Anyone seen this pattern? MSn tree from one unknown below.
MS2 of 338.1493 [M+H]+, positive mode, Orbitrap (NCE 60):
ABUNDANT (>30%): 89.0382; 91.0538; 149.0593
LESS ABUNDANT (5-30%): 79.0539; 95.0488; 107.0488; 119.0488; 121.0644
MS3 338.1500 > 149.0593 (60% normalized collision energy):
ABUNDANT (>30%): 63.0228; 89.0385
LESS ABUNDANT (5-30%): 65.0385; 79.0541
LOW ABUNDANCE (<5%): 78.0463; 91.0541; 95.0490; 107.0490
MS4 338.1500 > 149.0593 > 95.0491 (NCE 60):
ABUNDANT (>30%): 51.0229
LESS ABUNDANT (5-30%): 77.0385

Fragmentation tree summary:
C19H20N3O3+ -(C10H11N3O)-> C9H9O2+ -(C3H2O)-> C6H7O+
{"formula": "C19H19N3O3", "smiles": "c1cccc2[nH]c(CN(C)C(=O)c3cccc(COC)c3)nc(=O)c12", "name": "3-(methoxymethyl)-N-methyl-N-[(4-oxo-3,4-dihydroquinazolin-2-yl)methyl]benzamide"}
